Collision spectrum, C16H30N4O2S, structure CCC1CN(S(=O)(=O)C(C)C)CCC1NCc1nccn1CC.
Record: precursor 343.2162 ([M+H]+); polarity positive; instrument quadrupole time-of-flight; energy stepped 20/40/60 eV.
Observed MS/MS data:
81.0449	22% [C4H5N2+]
97.0763	11% [C5H9N2+]
109.0763	100% [C6H9N2+]
112.1123	2% [C7H14N+]
343.2169	45% [C16H31N4O2S+]
Collision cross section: 179.3
